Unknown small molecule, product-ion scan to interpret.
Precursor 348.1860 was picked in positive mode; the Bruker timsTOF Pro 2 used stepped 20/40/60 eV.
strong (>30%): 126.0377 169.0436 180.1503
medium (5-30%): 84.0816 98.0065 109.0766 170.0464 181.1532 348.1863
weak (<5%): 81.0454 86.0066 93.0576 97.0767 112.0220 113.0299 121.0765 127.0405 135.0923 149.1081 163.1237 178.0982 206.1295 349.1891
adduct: [M+H]+
formula: C17H25N5OS
smiles: CCn1cc(C2CCN(C(=O)NCC(C)c3nccs3)CC2)cn1
